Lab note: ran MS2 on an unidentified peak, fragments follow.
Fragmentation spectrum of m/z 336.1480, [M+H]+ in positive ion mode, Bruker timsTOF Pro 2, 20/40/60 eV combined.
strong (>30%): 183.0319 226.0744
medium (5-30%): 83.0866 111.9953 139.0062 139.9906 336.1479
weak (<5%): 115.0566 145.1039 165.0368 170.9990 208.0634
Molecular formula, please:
C17H22ClN3O2
Substructure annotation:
amide, pyridine, piperazine, aryl chloride
Compound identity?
1-(5-chloropyridine-2-carbonyl)-4-cyclohexanecarbonylpiperazine
Structure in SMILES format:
O=C(c1ccc(Cl)cn1)N1CCN(C(=O)C2CCCCC2)CC1
